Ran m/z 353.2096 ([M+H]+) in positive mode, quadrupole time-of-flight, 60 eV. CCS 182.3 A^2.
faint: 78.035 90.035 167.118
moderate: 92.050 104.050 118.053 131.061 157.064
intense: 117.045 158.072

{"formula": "C19H24N6O", "smiles": "Cn1nccc1C1OCCCC1CNC(c1ccccn1)c1ncc[nH]1"}
